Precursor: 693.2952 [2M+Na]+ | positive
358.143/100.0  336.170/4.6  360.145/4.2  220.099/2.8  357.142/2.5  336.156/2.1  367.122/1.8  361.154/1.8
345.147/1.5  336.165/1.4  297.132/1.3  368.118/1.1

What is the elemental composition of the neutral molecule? C21H21NO3
Structure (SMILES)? O=C(O)Cc1cccc(C(=O)N(C2CC2)C2CCc3ccccc32)c1
Instrument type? Bruker timsTOF Pro 2
Collision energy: 20 eV
CCS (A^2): 253.3
